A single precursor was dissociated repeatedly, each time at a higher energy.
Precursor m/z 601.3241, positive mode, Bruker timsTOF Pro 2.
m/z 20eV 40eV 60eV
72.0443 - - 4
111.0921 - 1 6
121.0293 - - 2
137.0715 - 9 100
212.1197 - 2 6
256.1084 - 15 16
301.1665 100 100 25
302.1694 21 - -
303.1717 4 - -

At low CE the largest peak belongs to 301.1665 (C16H21N4O2+); by high CE, 137.0715 (C7H9N2O+) is largest.
Adduct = [2M+H]+
Fragments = 301.1665 C16H21N4O2+, 256.1084 C14H14N3O2+, 137.0715 C7H9N2O+
Formula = C16H20N4O2
Smiles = Cc1nn(C)c(C)c1C(=O)Nc1ccc(C(=O)N(C)C)cc1
